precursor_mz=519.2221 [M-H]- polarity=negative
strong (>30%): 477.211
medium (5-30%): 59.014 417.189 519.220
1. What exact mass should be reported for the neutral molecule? 520.2308
2. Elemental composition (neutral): C27H36O10
3. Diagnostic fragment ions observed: 59.014 = acetate or sugar cross-ring ion
4. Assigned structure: COC(=O)C1(C)C(OC(C)=O)CC(OC(C)=O)C2(C)c3c(O)cc(C(C)C)cc3C(O)C(OC(C)=O)C12
5. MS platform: Orbitrap ID-X
6. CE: 20% (normalized)
